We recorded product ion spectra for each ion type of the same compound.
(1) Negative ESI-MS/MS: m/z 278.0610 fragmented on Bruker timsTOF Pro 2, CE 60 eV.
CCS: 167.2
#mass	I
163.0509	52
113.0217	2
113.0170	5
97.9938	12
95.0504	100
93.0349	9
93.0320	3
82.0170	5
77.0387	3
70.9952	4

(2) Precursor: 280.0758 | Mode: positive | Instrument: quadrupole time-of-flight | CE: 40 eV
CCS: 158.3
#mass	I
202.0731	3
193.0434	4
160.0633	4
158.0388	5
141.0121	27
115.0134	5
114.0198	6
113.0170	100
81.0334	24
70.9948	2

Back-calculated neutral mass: 279.0683 from 278.0610 as [M-H]-; 279.0685 from 280.0758 as [M+H]+.
Formula: C12H13N3O3S
Fragments: from the [M+H]+ precursor, 193.0434 C9H9N2OS+, 158.0388 C5H8N3OS+, 141.0121 C5H5N2OS+, 113.0170 C4H5N2S+, 81.0334 C5H5O+
Smiles: NC(=O)Cc1csc(NC(=O)CCc2ccco2)n1
